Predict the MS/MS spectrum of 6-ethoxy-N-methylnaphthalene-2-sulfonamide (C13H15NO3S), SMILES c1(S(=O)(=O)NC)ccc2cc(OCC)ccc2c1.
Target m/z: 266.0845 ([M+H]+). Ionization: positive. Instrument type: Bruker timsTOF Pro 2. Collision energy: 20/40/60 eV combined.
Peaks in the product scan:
strong (>30%): 115.0546 143.0495 171.0814
medium (5-30%): 89.0394 114.0467 131.0496 159.0440 187.0758 235.0439
weak (<5%): 103.0537 142.0415 161.0057
Ion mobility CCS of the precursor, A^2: 157.6
